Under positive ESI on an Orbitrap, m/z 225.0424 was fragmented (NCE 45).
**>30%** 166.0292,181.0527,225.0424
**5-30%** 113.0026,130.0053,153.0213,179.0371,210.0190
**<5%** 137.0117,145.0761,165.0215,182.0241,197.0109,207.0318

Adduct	[M+H]+
Formula	C10H9ClN2O2
Fragments	210.0190 C9H7ClN2O2+; 181.0527 C9H10ClN2+; 179.0371 C9H8ClN2+; 166.0292 C8H7ClN2+; 153.0213 C7H6ClN2+
Smiles	CCc1nc2ccc(Cl)cn2c1C(=O)O
